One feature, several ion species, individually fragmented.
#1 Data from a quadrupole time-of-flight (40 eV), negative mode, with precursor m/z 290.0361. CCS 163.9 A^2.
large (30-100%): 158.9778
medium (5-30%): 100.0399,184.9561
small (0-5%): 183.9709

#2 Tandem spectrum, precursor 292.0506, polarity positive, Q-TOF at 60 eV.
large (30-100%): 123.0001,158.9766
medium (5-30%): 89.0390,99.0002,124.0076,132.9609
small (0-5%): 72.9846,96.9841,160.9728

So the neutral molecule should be 291.0434 from 290.0361 as [M-H]-, 291.0433 from 292.0506 as [M+H]+.
{"formula": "C12H15Cl2NO3", "fragments": "from the [M-H]- precursor, 184.9561 C8H3Cl2O-; 158.9778 C7H5Cl2-; 100.0399 C4H6NO2-", "smiles": "CC(CO)(CO)NC(=O)Cc1cccc(Cl)c1Cl"}
